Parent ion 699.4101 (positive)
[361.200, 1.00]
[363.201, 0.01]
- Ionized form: [2M+Na]+
- What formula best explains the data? C20H26N4O
- Formula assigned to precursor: C40H52N8NaO2+
- MS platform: Bruker timsTOF Pro 2
- Collision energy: stepped 20/40/60 eV
- Collision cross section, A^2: 272.7
